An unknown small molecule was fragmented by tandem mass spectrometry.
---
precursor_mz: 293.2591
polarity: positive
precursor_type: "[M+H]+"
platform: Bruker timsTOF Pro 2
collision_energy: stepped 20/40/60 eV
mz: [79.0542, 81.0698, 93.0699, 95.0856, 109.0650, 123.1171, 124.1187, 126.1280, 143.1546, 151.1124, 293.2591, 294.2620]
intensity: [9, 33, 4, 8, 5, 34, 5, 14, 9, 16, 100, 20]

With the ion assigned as [M+H]+, the free molecule has mass 293.2591 - 1.0073 = 292.2518.
The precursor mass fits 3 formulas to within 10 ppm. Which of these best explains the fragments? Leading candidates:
C18H32N2O +1.2 ppm, 84%
C15H33FN2O2 -2.7 ppm, 6%
C11H29FN8 +6.5 ppm, 14%
Annotation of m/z 151.1124 as C10H15O+ requires C18H32N2O; C11H29FN8 cannot supply it.
Scoring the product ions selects C18H32N2O (mass error +1.2 ppm, RDBE 4).
Fragment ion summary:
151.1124 C10H15O+, loss of C8H18N2
143.1546 C8H19N2+, loss of C10H14O
126.1280 C8H16N+, loss of C10H17NO
123.1171 C9H15+, loss of C9H18N2O
109.0650 C7H9O+, loss of C11H24N2
95.0856 C7H11+, loss of C11H22N2O
93.0699 C7H9+, loss of C11H24N2O
81.0698 C6H9+, loss of C12H24N2O
79.0542 C6H7+, loss of C12H26N2O
Matched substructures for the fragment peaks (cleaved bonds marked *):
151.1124 *C(=O)C1C(C=C(C)C)C1(C)C
143.1546 *NC1CCN(C(C)C)CC1
126.1280 *C1CCN(C(C)C)CC1
123.1171 *C1C(C=C(C)C)C1(C)C
It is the C18H32N2O compound drawn as CC(C)=CC1C(C(=O)NC2CCN(C(C)C)CC2)C1(C)C.
